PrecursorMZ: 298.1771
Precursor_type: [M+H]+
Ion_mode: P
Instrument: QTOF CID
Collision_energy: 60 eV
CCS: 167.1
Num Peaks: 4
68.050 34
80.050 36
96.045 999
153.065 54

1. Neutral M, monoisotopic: 297.1689
2. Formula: C14H23N3O4
3. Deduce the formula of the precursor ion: C14H24N3O4+
4. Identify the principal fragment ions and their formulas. 153.065 C7H9N2O2+; 96.045 C5H6NO+; 80.050 C5H6N+
5. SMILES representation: COCC1CC(OC)CN1Cc1cn(C)c(=O)n(C)c1=O
